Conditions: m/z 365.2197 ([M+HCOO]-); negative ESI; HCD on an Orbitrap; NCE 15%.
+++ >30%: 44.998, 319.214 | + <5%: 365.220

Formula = C17H28N4O2
Smiles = Cc1n[nH]c(C)c1CC(=O)N1CCC(C(=O)NCC(C)C)CC1
